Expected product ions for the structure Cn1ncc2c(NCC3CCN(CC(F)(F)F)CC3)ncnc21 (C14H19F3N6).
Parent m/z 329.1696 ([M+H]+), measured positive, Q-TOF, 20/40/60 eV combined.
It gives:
110.022 5
112.038 7
126.054 10
133.052 3
138.054 4
150.078 3
152.069 4
162.079 8
180.101 100
230.141 5
329.171 90
CCS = 168.2
